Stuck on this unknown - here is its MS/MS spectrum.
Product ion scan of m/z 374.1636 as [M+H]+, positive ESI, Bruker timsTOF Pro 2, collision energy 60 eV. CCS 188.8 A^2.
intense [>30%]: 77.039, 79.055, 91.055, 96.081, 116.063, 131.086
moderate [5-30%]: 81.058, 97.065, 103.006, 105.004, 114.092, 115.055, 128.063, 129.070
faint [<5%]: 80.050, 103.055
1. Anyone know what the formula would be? C20H24ClN3O2
2. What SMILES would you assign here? O=C(Cc1cccc(C2CC2)c1)NC1CC(Cn2cc(Cl)cn2)CC1O
